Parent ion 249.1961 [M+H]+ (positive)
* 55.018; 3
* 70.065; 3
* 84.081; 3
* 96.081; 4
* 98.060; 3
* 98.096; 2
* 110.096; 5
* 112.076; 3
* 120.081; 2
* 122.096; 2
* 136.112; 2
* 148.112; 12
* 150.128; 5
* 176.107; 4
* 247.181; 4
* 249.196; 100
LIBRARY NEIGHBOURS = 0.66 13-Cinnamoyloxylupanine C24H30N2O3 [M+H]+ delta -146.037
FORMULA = C15H24N2O
FRAGMENTS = 176.107 C11H14NO+; 150.128 C10H16N+; 148.112 C10H14N+; 110.096 C7H12N+; 96.081 C6H10N+
DIAGNOSTIC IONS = 84.081 = tetrahydropyridinium (piperidine type)
CLASS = Lupin alkaloids / Matrine alkaloids
NP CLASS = Alkaloids > Lysine alkaloids
GROUPS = lactam; tertiary amine; piperidine
SMILES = O=C1CCCC2C3CCCN4CCCC(CN12)C34
MAIN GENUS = Sophora
INSTRUMENT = Orbitrap ID-X
COLLISION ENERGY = merged NCE 20/60/75
